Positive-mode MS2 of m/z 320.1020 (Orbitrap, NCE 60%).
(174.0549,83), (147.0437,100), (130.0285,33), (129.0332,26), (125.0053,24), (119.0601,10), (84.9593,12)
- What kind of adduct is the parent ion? [M+H]+
- Neutral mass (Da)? 319.0957
- Which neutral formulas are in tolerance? C13H14ClN7O (-0.4 ppm), C11H23Cl2NO5 (-1.9 ppm), C9H23FN3O2PS2 (-1.9 ppm), C18H13N3O3 (-3.0 ppm), C9H21NO9S (+3.2 ppm); 32 CHNOPSFCl formulas within 5 ppm
- Formula: C18H13N3O3
- State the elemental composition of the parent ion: C18H14N3O3+
- Which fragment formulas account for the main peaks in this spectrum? 174.0549 C10H8NO2+, 130.0285 C8H4NO+, 129.0332 C9H5O+, 119.0601 C7H7N2+
- Determine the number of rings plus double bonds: 14
- Give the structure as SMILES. CC(C(=O)Nc1ccccc1C#N)N1C(=O)c2ccccc2C1=O
